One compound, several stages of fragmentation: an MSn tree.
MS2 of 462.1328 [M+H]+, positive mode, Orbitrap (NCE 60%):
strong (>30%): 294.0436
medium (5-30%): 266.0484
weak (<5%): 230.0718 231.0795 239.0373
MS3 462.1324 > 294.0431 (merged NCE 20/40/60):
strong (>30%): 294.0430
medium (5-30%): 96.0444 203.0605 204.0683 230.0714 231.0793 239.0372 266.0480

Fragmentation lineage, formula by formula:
C24H21ClN5O3+ -(C8H12N2O2)-> C16H9ClN3O+
Formula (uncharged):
C24H20ClN5O3
Give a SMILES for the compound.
COc1ccc(CNC(=O)c2cc(-c3cncc(Cl)c3)cnc2-c2ccccn2)nc1OC
